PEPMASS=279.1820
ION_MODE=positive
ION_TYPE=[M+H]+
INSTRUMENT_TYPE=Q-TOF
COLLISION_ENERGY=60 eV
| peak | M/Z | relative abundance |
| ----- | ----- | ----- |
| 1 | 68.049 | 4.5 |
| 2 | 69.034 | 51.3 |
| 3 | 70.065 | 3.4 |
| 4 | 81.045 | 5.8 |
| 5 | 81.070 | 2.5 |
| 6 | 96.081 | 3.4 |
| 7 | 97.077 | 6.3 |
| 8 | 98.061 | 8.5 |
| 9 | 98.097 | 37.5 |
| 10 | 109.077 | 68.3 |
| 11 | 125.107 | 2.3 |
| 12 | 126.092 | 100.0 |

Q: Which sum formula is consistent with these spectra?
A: C14H22N4O2
Q: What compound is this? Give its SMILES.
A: CCC(C(=O)NCCc1nccn1C)N1CCCC1=O
